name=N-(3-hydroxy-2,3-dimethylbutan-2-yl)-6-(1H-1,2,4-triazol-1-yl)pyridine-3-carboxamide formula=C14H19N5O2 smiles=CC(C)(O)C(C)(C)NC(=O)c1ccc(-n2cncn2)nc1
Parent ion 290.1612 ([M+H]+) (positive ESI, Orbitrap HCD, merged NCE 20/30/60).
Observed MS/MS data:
190.072 [100]
272.150 [90]
173.046 [70]
83.085 [65]
55.054 [54]
146.034 [54]
290.161 [42]
163.061 [33]
